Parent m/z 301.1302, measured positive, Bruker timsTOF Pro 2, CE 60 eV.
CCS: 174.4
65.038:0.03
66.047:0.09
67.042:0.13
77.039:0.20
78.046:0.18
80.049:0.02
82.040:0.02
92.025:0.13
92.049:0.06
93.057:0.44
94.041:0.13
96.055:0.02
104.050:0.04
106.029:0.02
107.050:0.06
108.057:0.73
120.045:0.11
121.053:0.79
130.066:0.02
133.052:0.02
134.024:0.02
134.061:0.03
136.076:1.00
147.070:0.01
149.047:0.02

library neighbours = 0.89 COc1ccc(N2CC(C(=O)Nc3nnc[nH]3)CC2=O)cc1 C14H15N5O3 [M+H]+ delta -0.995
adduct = [M+H]+
neutral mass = 300.1222
formula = C15H16N4O3
diagnostic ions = 77.039 = phenyl
smiles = C1C(=O)N(c2ccc(OC)cc2)CC1C(=O)Nc1cn[nH]c1
name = 1-(4-methoxyphenyl)-5-oxo-N-(1H-pyrazol-4-yl)pyrrolidine-3-carboxamide
